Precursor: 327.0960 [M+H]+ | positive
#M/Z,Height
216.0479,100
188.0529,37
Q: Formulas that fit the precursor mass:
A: C18H15FN2OS (-0.6 ppm), C17H17ClF2O2 (+0.6 ppm), C14H18ClF3O3 (-2.9 ppm), C21H14N2S (+2.9 ppm), C19H16FO2P (+4.7 ppm); 42 CHNOPSFCl formulas within 5 ppm
Q: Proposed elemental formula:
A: C18H15FN2OS
Q: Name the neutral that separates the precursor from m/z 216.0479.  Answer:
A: C6H6FN
Q: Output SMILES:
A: Cc1cc(SCC(=O)Nc2ccccc2F)nc2ccccc12
Q: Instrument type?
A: Orbitrap ID-X
Q: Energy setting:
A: NCE 30%
